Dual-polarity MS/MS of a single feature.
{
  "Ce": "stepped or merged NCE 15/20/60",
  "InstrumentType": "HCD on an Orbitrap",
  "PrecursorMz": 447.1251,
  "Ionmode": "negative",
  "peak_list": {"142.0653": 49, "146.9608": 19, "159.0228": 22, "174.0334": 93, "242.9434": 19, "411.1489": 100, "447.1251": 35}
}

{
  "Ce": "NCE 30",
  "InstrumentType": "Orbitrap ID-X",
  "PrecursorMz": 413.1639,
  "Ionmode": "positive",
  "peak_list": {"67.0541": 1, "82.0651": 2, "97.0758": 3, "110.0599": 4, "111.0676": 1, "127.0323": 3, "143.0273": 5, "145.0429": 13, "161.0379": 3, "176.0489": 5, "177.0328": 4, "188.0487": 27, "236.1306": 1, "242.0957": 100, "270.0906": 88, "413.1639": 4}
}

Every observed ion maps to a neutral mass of 412.1557 from 447.1251 as [M+Cl]-; 412.1566 from 413.1639 as [M+H]+.
Neutral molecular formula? C21H24N4O3S. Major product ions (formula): from the [M+H]+ precursor, 270.0906 C11H16N3O3S+; 242.0957 C10H16N3O2S+; 188.0487 C6H10N3O2S+; 145.0429 C5H9N2OS+; 143.0273 C5H7N2OS+. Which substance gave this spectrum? 1-[(1-ETHYL-1H-IMIDAZOL-4-YL)SULFONYL]-N-(NAPHTHALEN-1-YL)PIPERIDINE-4-CARBOXAMIDE. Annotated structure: CCn1cnc(S(=O)(=O)N2CCC(C(=O)Nc3cccc4ccccc34)CC2)c1.
